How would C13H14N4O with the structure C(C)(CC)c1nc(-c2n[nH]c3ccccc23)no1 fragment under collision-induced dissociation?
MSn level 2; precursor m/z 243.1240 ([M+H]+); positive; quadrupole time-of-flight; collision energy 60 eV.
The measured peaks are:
ions <- data.frame(mz = c(90.034, 118.053, 77.038, 105.048, 132.056, 92.049, 65.039, 159.066, 117.045, 76.030, 89.041, 116.037, 68.025, 103.044, 119.060, 63.023, 91.052, 159.077),
  int = c(1000, 568, 540, 502, 474, 469, 256, 162, 122, 68, 59, 53, 46, 46, 37, 35, 35, 24),
  ion = c(NA, "C7H6N2+", "C6H5+", NA, NA, NA, NA, "C8H7N4+", "C7H5N2+", NA, NA, "C7H4N2+", NA, NA, "C7H7N2+", NA, NA, NA))
Collision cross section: 155.2
